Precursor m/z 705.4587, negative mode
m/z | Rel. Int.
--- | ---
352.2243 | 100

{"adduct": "[2M-H]-", "neutral_mass": "353.2328", "formula": "C19H27N7", "instrument": "Bruker timsTOF Pro 2", "collision_energy": "20 eV", "ccs": "264.4"}
